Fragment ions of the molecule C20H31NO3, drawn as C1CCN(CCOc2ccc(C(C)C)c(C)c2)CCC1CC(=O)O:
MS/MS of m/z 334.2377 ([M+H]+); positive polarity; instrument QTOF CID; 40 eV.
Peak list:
         ProductMz Relative intensity         annotation
            72.081                  7            C4H10N+
            81.070                  8              C6H9+
            95.086                 14             C7H11+
            98.097                 10            C6H12N+
           112.112                 10            C7H14N+
           123.081                  7            C8H11O+
           124.112                  6            C8H14N+
           135.081                  6            C9H11O+
           138.128                  6            C9H16N+
           166.123                  9          C10H16NO+
           184.133                100         C10H18NO2+
           334.238                  7         C20H32NO3+
CCS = 188.0
